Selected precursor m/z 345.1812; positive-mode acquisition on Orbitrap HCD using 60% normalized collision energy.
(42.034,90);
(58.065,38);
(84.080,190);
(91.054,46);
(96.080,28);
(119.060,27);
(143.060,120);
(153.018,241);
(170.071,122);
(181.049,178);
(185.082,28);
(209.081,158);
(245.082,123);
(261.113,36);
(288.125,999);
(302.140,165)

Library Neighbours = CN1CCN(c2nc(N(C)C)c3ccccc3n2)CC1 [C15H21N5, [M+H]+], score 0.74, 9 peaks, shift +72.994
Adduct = [M+H]+
Formula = C20H20N6
Fragments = 302.140 C18H16N5+, 288.125 C17H14N5+, 245.082 C15H9N4+, 84.080 C5H10N+, 42.034 C2H4N+
Smiles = CN1CCN(c2nc3ccccc3c3nc(-c4ccccc4)nn23)CC1
